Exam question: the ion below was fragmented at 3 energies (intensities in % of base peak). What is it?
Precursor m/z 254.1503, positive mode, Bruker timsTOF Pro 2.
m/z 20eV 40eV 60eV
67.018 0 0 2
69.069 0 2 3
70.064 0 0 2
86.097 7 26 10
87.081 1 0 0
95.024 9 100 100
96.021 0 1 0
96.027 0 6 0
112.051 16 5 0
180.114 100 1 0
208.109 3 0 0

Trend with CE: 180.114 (C9H14N3O+) dominant early, 95.024 (C4H3N2O+) dominant late.
ADDUCT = [M+H]+
FORMULA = C12H19N3O3
SMILES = CCOC(=O)C(C)(NC(=O)c1cc[nH]n1)C(C)C
